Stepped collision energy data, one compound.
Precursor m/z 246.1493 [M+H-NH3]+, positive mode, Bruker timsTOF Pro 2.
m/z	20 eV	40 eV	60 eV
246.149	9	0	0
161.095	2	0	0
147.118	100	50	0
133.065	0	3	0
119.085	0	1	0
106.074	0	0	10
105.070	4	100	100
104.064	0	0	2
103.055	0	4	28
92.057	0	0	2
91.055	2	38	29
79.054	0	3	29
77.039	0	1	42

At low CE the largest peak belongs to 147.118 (C11H15+); by high CE, 105.070 (C8H9+) is largest.
Question: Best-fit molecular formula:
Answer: C15H22N2O2
Question: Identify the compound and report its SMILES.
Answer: CC(C)Cc1ccc(CC(=O)N(C)CC(N)=O)cc1
Question: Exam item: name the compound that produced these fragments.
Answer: 2-{N-methyl-2-[4-(2-methylpropyl)phenyl]acetamido}acetamide
